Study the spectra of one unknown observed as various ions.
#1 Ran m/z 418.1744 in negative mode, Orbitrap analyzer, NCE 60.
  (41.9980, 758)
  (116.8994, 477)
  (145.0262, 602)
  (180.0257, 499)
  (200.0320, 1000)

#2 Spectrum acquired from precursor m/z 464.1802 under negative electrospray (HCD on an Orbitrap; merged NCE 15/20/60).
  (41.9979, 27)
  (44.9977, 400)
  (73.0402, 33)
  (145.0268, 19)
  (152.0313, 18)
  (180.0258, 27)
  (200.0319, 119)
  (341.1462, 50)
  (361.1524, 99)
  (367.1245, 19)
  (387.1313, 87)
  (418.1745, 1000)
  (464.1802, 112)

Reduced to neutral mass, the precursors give 419.1817 from 418.1744 as [M-H]-; 419.1820 from 464.1802 as [M+HCOO]-.
1. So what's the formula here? C22H24F3N3O2
2. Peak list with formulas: from the [M+HCOO]- precursor, 418.1745 C22H23F3N3O2-; 387.1313 C21H18F3N2O2-; 73.0402 C2H5N2O-
3. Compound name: N-METHYL-3-[3-({[4-(TRIFLUOROMETHYL)PHENYL]METHYL}CARBAMOYL)PHENYL]PIPERIDINE-1-CARBOXAMIDE
4. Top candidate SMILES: c1c(C(=O)NCc2ccc(C(F)(F)F)cc2)cccc1C1CCCN(C(=O)NC)C1
